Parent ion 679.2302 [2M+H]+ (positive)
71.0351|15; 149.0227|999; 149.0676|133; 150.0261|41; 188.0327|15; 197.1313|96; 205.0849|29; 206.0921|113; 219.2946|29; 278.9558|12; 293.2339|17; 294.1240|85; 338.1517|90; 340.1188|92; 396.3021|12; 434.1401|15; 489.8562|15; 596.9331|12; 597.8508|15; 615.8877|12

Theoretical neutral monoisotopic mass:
339.1107
What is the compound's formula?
C19H17NO5
SMILES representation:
c1ccc2c(c1C(=O)N1CC(C(=O)O)C(c3ccccc3)C1)OCO2
Instrument:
Bruker timsTOF Pro 2
Collision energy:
60 eV
Collision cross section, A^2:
251.3
